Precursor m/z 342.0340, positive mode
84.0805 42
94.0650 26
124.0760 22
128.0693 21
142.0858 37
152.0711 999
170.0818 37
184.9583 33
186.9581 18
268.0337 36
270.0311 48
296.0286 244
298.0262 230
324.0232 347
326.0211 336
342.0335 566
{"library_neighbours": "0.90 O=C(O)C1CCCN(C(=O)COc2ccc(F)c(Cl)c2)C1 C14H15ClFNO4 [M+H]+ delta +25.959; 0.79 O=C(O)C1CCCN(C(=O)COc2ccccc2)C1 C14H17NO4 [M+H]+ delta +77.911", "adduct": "[M+H]+", "formula": "C14H16BrNO4", "precursor_ion": "C14H17BrNO4+", "diagnostic_ions": "84.0805 = tetrahydropyridinium (piperidine type)", "smiles": "O=C(O)C1CCCN(C(=O)COc2cccc(Br)c2)C1", "instrument": "Bruker timsTOF Pro 2", "collision_energy": "20 eV", "ccs": "171.2"}
